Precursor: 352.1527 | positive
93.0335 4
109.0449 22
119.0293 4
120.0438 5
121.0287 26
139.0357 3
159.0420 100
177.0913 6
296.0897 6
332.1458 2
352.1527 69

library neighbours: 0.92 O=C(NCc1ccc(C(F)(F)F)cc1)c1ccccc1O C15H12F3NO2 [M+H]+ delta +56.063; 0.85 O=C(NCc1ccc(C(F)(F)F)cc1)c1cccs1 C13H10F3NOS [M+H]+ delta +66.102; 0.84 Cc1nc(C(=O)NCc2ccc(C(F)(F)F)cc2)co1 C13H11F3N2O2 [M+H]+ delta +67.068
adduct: [M+H]+
neutral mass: 351.1446
formula: C19H20F3NO2
precursor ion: C19H21F3NO2+
fragments: 177.0913 C11H13O2+; 159.0420 C8H6F3+; 120.0438 C7H6NO+; 119.0293 C8H4F+; 109.0449 C7H6F+
groups: amide; benzene ring; trifluoromethyl
smiles: c1(COC(C)C)ccc(C(=O)NCc2cccc(C(F)(F)F)c2)cc1
instrument: Bruker timsTOF Pro 2
collision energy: stepped 20/40/60 eV
ccs: 191.8
